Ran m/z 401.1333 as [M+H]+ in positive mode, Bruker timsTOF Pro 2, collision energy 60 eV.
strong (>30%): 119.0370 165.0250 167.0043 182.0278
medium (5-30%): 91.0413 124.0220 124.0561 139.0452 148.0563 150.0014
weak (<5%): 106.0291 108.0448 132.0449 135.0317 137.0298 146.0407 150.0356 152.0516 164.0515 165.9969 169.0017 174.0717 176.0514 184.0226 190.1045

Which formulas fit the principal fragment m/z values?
148.0563 C9H7FN+; 139.0452 C7H9NS+; 124.0561 C7H7FN+; 124.0220 C6H6NS+; 119.0370 C7H5NO+
Ion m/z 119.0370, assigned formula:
C7H5NO+
State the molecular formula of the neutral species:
C21H21FN2O3S
How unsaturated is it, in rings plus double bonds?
12
Enter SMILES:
CS(=O)c1ccc(NC(=O)C(=O)N2CC3(CCCC3)c3c(F)cccc32)cc1
